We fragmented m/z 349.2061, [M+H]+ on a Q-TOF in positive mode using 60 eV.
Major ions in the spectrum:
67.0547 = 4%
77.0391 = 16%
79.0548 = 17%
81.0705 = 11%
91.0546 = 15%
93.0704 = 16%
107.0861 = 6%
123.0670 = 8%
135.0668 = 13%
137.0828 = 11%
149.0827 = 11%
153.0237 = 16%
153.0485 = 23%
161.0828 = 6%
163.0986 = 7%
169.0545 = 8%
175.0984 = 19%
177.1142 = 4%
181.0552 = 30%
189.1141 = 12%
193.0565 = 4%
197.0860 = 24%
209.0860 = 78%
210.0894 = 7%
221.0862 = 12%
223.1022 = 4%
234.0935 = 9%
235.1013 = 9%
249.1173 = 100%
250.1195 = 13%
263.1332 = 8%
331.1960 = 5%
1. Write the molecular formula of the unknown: C18H28N4OS
2. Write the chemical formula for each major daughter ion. 249.1173 C12H17N4S+, 209.0860 C9H13N4S+, 197.0860 C8H13N4S+, 181.0552 C7H9N4S+, 175.0984 C9H11N4+, 93.0704 C7H9+, 79.0548 C6H7+, 77.0391 C6H5+
3. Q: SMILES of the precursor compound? OC1CCCCC1C1CCCN1c1cc(N2CCSCC2)ncn1
